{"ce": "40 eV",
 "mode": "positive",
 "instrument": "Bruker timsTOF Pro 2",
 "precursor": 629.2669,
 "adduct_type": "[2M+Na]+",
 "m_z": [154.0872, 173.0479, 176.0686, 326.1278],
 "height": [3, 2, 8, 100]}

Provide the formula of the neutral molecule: C16H18FN3O2
Determine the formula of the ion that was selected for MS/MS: C32H36F2N6NaO4+
Identify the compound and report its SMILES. Cc1cc(-c2noc(CCC(=O)N3CC(C)C3)n2)ccc1F
